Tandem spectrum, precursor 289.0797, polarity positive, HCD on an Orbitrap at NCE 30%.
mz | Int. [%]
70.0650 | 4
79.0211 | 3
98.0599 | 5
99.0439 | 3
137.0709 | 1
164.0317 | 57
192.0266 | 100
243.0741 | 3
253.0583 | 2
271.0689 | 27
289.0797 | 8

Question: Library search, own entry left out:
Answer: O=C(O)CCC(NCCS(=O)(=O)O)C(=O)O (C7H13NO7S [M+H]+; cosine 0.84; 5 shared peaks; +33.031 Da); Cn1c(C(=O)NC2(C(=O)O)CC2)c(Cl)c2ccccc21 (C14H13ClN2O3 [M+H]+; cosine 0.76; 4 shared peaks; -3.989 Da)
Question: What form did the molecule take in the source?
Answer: [M+H]+
Question: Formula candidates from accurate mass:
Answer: C7H17FN4O3S2 (-0.6 ppm), C12H11F3N2O3 (+0.9 ppm), C17H14ClFO (+2.4 ppm), C15H13FN2OS (-2.9 ppm), C8H13N6O4P (-4.0 ppm); 27 CHNOPSFCl formulas within 5 ppm
Question: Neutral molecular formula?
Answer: C12H11F3N2O3
Question: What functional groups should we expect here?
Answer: carboxylic acid, amide, pyridine, pyrrolidine, trifluoromethyl
Question: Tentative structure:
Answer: O=C(O)C1CCN(C(=O)c2ccc(C(F)(F)F)cn2)C1
